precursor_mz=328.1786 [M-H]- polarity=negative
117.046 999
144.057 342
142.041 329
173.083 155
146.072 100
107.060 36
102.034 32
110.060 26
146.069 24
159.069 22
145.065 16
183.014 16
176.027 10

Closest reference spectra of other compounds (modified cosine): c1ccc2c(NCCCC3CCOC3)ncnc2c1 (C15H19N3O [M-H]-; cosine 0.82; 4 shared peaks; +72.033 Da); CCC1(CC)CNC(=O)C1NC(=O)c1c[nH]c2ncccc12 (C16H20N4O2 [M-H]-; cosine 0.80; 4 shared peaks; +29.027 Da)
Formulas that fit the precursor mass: C11H29Cl2N7 (-0.8 ppm), C9H25ClFN9O (+1.3 ppm), C14H24FN5O3 (-1.3 ppm), C17H23N5O2 (+2.1 ppm), C13H29ClFN3O3 (-6.9 ppm); 26 CHNOPSFCl formulas within 10 ppm
Which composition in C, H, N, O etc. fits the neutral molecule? C17H23N5O2
Which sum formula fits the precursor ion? C17H22N5O2-
Main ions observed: 173.083 C9H9N4-; 146.072 C8H8N3-; 144.057 C8H6N3-; 142.041 C8H4N3-; 107.060 C6H7N2-
Canonical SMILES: CNC(=O)C1CCN(c2nc(NCCO)c3ccccc3n2)CC1
Instrument: Bruker timsTOF Pro 2
CE: 60 eV
Collision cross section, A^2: 184.4
